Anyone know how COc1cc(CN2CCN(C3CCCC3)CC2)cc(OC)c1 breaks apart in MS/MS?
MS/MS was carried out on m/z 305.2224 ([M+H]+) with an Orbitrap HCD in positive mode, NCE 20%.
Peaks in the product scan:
Masse 151.075, Int. 8 C9H11O2+
Masse 153.138, Int. 5 C9H17N2+
Masse 237.160, Int. 3 C13H21N2O2+
Masse 305.222, Int. 100 C18H29N2O2+
